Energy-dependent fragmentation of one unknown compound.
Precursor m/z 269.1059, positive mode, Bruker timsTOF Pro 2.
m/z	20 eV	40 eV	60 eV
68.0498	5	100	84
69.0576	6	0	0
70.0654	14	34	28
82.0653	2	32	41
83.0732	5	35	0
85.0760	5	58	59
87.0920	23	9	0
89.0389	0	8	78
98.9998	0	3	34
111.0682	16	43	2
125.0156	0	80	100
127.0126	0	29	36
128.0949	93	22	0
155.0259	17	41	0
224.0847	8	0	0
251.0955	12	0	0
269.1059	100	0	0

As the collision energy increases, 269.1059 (C13H18ClN2O2+) gives way to 125.0156 (C7H6Cl+) as the dominant ion.
Q: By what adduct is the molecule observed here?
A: [M+H]+
Q: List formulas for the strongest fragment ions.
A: 251.0955 C13H16ClN2O+, 155.0259 C8H8ClO+, 128.0949 C6H12N2O+, 125.0156 C7H6Cl+, 111.0682 C6H9NO+, 98.9998 C5H4Cl+, 89.0389 C7H5+, 87.0920 C4H11N2+
Q: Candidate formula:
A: C13H17ClN2O2
Q: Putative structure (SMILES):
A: Cc1cc(Cl)ccc1OCC(=O)N1CCC(N)C1
